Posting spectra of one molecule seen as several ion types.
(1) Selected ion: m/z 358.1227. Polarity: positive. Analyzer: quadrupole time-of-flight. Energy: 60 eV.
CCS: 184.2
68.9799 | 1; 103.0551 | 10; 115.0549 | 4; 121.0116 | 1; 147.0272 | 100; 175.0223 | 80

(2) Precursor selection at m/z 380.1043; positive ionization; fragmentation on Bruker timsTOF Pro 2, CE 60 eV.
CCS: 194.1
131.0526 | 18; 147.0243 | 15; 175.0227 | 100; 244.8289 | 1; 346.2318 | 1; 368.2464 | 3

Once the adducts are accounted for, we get 357.1154 from 358.1227 as [M+H]+, 357.1151 from 380.1043 as [M+Na]+.
- State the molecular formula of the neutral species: C18H19N3O3S
- Annotated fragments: from the [M+H]+ precursor, 175.0223 C10H7OS+, 147.0272 C9H7S+
- Best-matching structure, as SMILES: COC1CC(c2nnc(C)o2)N(C(=O)c2sc3ccccc3c2C)C1
